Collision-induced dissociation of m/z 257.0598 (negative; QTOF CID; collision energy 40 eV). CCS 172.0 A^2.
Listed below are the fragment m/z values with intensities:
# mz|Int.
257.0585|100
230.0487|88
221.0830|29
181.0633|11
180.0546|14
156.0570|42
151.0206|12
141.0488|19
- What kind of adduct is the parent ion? [M-H]-
- State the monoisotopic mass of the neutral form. 258.0672
- Identify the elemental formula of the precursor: C13H10ClN4-
- What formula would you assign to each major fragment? 221.0830 C13H9N4-
- Note: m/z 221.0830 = C13H9N4-
- NEUTRAL_LOSSES: ClH (hydrogen chloride) to 221.0830
- What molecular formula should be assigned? C13H11ClN4
- In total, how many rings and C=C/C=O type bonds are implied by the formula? 10
- What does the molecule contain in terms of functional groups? aniline nitrogen, benzene ring, pyridine, imidazole, aryl chloride
- Molecule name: 2-[(3-chlorophenyl)methyl]-1H-imidazo[4,5-b]pyridin-5-amine
- Elucidated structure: Nc1ccc2[nH]c(Cc3cccc(Cl)c3)nc2n1
